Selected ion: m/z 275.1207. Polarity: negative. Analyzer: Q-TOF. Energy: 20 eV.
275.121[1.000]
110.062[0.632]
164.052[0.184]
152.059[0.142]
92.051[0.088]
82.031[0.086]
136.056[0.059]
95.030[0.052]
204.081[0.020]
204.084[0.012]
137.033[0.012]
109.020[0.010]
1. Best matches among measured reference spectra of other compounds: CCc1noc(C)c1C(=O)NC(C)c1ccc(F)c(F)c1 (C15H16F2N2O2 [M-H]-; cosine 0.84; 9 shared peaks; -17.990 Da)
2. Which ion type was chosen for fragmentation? [M-H]-
3. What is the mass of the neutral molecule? 276.1274
4. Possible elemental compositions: C15H17FN2O2 (+2.1 ppm), C13H22FO3P (-3.9 ppm), C10H18ClFN6 (+5.2 ppm); 18 CHNOPSFCl formulas within 10 ppm
5. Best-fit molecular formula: C15H17FN2O2
6. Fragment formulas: 164.052 C9H7FNO-; 152.059 C7H8N2O2-; 136.056 C8H7FN-; 95.030 C6H4F-; 92.051 C6H6N-
7. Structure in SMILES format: CCc1noc(C)c1C(=O)NC(C)c1cccc(F)c1
